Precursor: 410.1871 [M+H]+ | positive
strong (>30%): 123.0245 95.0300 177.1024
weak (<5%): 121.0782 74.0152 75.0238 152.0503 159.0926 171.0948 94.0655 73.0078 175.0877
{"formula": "C23H24FN3O3", "precursor_ion": "C23H25FN3O3+", "groups": "amide, lactam, benzene ring, piperidine, aryl fluoride", "smiles": "C1CC(C(=O)Nc2ccc(N3CCCC3=O)cc2)CCN1C(=O)c1ccc(F)cc1", "instrument": "Bruker timsTOF Pro 2", "collision_energy": "60 eV", "ccs": "187.7"}
